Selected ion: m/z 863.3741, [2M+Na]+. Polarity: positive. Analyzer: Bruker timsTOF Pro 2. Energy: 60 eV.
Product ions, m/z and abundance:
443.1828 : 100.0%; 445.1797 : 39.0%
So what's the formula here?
C21H29ClN4O3
